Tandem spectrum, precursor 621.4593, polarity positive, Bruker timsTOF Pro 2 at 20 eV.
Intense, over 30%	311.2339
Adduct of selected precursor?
[2M+H]+
Neutral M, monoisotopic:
310.2256
Formula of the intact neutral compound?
C17H30N2O3
Give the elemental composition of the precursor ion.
C34H61N4O6+
